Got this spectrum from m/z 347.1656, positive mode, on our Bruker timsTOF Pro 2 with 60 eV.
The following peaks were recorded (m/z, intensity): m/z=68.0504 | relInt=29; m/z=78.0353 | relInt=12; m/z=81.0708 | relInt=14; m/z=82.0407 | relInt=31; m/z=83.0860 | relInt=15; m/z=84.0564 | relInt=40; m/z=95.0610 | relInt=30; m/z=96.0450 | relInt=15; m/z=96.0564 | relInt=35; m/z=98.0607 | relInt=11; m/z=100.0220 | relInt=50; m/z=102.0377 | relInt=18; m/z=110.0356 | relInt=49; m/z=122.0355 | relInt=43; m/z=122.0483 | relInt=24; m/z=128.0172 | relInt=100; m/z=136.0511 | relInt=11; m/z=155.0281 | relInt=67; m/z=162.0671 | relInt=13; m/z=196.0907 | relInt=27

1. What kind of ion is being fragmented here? [M+H]+
2. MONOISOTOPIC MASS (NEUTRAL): 346.1576
3. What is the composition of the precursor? C16H23N6OS+
4. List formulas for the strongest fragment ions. 196.0907 C9H14N3S+, 122.0355 C5H4N3O+, 110.0356 C4H4N3O+, 96.0564 C4H6N3+, 95.0610 C5H7N2+, 84.0564 C3H6N3+, 82.0407 C3H4N3+, 68.0504 C4H6N+
5. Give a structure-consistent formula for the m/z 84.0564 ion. C3H6N3+
6. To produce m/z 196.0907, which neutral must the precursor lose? C7H9N3O
7. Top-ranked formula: C16H22N6OS
8. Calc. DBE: 9
9. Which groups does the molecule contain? amide, aniline nitrogen, pyrrolidine, pyrazole
10. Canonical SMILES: O=C(Nc1cn[nH]c1)C1CCN(c2nc(C3CCCCC3)ns2)C1
